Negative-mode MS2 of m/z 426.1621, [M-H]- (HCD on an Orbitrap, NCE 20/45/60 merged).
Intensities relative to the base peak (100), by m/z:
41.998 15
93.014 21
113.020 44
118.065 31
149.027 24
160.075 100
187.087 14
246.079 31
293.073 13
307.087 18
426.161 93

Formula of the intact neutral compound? C23H23F2N3O3. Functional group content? amide, benzene ring, pyrrolidine, aryl fluoride. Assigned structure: CC(=O)Nc1ccc2c(c1)CN(C(=O)c1c(F)cccc1F)C(C(=O)N1CCCC1)C2. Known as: N-[2-(2,6-DIFLUOROBENZOYL)-3-(PYRROLIDINE-1-CARBONYL)-1,2,3,4-TETRAHYDROISOQUINOLIN-7-YL]ACETAMIDE.
